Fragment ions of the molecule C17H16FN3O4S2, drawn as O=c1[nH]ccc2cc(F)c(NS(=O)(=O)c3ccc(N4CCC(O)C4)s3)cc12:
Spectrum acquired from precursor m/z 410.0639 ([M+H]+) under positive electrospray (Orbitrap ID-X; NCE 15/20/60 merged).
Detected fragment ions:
169.0558   100 "C8H11NOS+"; 125.0293   17 "C6H7NS+"; 346.1034   11; 97.0105   10; 168.0481   5 "C8H10NOS+"
151.0450   4 "C8H9NS+"; 110.0058   4 "C5H4NS+"; 410.0662   3; 259.0342   2
